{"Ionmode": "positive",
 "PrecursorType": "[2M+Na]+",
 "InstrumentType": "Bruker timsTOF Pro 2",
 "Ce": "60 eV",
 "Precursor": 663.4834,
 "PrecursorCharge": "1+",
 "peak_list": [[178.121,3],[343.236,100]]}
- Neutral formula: C19H32N2O2
- What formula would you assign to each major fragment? 343.236 C19H32N2NaO2+, 178.121 C9H17NNaO+
- Connectivity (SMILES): C1CCC(OC2CCC2)CN1C(=O)NC1CC1C1CCCCC1
